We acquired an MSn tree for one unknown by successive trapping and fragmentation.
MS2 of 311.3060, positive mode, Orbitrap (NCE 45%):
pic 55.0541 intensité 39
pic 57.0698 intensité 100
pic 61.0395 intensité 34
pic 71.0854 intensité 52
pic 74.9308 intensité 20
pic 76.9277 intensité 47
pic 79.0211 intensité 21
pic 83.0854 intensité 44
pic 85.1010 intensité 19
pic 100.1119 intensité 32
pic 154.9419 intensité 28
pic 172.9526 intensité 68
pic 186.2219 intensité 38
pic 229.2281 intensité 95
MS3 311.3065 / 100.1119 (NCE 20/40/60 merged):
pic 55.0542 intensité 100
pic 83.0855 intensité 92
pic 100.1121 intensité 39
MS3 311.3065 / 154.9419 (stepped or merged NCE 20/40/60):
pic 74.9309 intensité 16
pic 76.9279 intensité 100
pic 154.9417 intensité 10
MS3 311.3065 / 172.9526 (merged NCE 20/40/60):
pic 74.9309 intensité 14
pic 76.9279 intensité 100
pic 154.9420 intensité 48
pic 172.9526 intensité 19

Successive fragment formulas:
C19H39N2O+, minus C13H25NO gives C6H14N+
Question: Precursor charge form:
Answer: [M+H]+
Question: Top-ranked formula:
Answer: C19H38N2O
Question: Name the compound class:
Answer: Organic carbonic acids and derivatives / Ureas
Question: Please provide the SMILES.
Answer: CCCCCCCCCCCCNC(=O)NC1CCCCC1
Question: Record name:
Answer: 1-cyclohexyl-3-dodecylurea
